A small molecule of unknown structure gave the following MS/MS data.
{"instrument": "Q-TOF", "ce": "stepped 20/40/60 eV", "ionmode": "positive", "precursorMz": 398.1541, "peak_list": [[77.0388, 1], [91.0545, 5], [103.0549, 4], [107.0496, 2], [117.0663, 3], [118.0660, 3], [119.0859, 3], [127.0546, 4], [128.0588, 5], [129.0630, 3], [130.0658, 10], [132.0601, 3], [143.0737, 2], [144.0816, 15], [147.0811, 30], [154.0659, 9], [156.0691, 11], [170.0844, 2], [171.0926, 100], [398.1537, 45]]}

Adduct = [M+H]+
Precursor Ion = C21H24N3O3S+
Formula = C21H23N3O3S
Smiles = Cc1ccn(-c2ccccc2CNS(=O)(=O)CCc2ccc3c(c2)CCO3)n1
